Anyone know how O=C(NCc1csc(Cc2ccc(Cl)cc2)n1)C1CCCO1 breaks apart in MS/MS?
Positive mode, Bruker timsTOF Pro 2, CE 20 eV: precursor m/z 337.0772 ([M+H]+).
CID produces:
+++ (30-100%): 222.014	337.078
++ (5-30%): 163.076	239.040
+ (0-5%): 71.049
